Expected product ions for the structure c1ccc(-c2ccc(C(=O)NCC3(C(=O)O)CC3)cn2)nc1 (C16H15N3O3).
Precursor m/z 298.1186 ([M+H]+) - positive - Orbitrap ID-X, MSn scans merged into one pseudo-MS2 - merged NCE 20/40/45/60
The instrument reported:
78.0338 10, 79.0416 17, 96.0444 14, 128.0494 18, 130.0651 9, 155.0603 51, 156.0681 70, 157.0760 10, 183.0553 34, 200.0818 46, 212.0819 100, 298.1188 70
